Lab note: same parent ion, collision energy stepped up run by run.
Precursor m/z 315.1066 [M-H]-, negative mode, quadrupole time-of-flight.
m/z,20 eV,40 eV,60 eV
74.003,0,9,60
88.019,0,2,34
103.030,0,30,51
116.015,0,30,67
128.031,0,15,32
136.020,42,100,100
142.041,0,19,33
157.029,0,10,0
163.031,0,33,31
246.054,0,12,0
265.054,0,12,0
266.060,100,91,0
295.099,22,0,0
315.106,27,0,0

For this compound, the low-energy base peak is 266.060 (C14H7FN4O-) and the high-energy base peak is 136.020 (C7H3FNO-).
Question: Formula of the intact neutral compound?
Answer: C16H14F2N4O
Question: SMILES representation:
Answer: c1(N(CC)CC(=O)Nc2c(F)cccc2F)ccc(C#N)nc1
